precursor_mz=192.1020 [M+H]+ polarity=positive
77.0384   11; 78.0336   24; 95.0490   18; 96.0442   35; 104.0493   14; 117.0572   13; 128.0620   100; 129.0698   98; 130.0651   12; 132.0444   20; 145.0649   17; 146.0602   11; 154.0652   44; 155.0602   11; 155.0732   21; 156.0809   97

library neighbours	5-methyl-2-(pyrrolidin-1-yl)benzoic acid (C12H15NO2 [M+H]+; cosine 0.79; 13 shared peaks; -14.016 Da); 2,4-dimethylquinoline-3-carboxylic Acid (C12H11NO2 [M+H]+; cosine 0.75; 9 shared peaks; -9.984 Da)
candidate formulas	C11H13NO2 (+0.5 ppm), C6H14ClN5 (+5.0 ppm)
formula	C11H13NO2
smiles	O=C(O)c1ccccc1N1CCCC1
instrument	Orbitrap ID-X
collision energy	60% (normalized)
